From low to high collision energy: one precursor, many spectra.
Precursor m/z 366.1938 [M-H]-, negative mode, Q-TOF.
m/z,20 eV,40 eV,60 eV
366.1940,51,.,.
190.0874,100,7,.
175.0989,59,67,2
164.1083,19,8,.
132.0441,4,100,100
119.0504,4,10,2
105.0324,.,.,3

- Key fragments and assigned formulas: 190.0874 C11H12NO2-, 175.0989 C9H11N4-, 164.1083 C10H14NO-
- Neutral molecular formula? C20H25N5O2
- Please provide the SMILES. CC(CCc1ccc(O)cc1)NC(=O)Nc1cnc2c(cnn2C(C)C)c1
